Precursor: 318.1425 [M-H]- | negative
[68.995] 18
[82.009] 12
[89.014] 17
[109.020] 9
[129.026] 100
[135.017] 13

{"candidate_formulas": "C12H17N9O2 (-2.3 ppm), C14H20F3N3O2 (-3.1 ppm), C14H26ClN3OS (+4.0 ppm); 14 CHNOPSFCl formulas within 5 ppm", "formula": "C14H20F3N3O2", "smiles": "FC(F)(F)c1ccn(CC(=O)NC2CC(C)(C)OC2(C)C)n1", "instrument": "Orbitrap ID-X", "collision_energy": "NCE 60"}
